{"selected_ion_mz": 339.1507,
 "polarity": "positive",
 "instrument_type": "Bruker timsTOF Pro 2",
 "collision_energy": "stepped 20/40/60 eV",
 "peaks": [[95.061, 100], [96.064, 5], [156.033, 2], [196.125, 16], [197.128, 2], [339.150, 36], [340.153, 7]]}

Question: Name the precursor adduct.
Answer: [M+H]+
Question: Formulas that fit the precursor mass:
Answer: C22H23ClO (-0.9 ppm), C15H20ClFN6 (+3.6 ppm), C12H24ClFN6S (-6.4 ppm), C13H24FN2O5P (+8.1 ppm), C17H23FN2O2S (-8.9 ppm); 51 CHNOPSFCl formulas within 10 ppm
Question: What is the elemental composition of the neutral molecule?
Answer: C15H20ClFN6
Question: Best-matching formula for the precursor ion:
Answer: C15H21ClFN6+
Question: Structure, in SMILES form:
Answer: CN(CC1CC(F)CN1Cc1ccnn1C)c1ncc(Cl)cn1
